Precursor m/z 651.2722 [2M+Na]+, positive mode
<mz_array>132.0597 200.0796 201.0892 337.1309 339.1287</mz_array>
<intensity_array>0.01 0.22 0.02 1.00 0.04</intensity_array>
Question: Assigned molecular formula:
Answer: C13H22N4O3S
Question: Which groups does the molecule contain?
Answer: amide; sulfonamide; pyridine
Question: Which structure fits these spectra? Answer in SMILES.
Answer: c1(C)ccc(NC(=O)CN(C)S(=O)(=O)N(CC)CC)nc1
Question: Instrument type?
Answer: Bruker timsTOF Pro 2
Question: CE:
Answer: 40 eV
Question: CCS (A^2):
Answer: 248.1
